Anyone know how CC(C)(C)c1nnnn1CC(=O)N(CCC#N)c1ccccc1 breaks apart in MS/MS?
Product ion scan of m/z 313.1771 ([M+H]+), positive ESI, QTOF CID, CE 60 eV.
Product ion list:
dominant [over 30%]: 77.0386 [C6H5+],91.0542 [C7H7+],104.0496 [C7H6N+],106.0653 [C7H8N+],117.0578 [C8H7N+],118.0653 [C8H8N+]
intermediate [5 to 30%]: 92.0506 [C6H6N+],119.0367
CCS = 175.7
